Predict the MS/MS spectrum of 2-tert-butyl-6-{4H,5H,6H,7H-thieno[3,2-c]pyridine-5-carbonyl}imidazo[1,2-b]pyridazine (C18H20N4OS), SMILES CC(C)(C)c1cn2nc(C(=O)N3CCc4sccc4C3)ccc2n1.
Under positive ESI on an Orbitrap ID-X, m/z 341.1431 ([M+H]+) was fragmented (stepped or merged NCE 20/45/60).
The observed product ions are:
peak|mz|Relative [%]|assignment
1|104.0494|2|
2|111.0262|4|C6H7S+
3|123.0262|20|C7H7S+
4|138.0371|4|C7H8NS+
5|139.0212|4|
6|148.0215|15|C8H6NS+
7|151.0086|6|C7H5NOS+
8|166.0321|50|C8H8NOS+
9|176.1182|8|C10H14N3+
10|231.1241|12|C12H15N4O+
11|341.1426|100|C18H21N4OS+
